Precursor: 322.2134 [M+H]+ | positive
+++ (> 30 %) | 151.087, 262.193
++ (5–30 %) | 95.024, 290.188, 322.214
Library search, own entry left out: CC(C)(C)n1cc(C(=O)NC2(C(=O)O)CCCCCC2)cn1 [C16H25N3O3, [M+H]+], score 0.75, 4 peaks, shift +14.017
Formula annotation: C17H27N3O3
Groups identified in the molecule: ester; amide; methoxy; pyrazole
Structure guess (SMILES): C1(C)CCC(NC(=O)c2cnn(C(C)(C)C)c2)(C(=O)OC)CC1
Which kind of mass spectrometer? Bruker timsTOF Pro 2
CE: 20 eV
CCS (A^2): 183.1
